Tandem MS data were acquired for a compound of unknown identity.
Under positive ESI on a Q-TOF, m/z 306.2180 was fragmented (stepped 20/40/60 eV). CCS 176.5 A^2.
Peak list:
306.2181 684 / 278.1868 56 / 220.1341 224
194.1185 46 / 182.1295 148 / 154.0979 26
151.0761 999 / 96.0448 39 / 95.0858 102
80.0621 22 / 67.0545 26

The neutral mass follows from [M+H]+ as 306.2180 - 1.0073 = 305.2107 Da.
Elemental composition C17H27N3O2 (+1.3 ppm, RDBE 6), picked from 9 formulas within 10 ppm.
The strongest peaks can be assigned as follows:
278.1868 C15H24N3O2+, loss of ethylene (C2H4)
220.1341 C13H18NO2+, loss of C4H10N2
194.1185 C11H16NO2+, loss of C6H12N2
182.1295 C9H16N3O+, loss of C8H12O
151.0761 C9H11O2+, loss of C8H17N3
96.0448 C5H6NO+, loss of C12H22N2O
95.0858 C7H11+, loss of C10H17N3O2
Correct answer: CCc1cc(C(=O)N2CCC(N3CCNCC3)C2)oc1CC with formula C17H27N3O2
